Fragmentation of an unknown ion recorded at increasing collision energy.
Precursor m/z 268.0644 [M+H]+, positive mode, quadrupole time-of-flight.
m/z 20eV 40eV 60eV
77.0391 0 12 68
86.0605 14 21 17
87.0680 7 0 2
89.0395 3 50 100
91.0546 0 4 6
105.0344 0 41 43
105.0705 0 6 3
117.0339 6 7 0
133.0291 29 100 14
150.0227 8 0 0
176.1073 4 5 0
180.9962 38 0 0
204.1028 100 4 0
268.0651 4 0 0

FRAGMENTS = 180.9962 C8H5O3S+; 89.0395 C7H5+; 86.0605 C4H8NO+; 77.0391 C6H5+
FORMULA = C12H13NO4S
SMILES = O=S(=O)(c1cc2ccccc2o1)N1CCOCC1
NAME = 4-(1-benzofuran-2-sulfonyl)morpholine
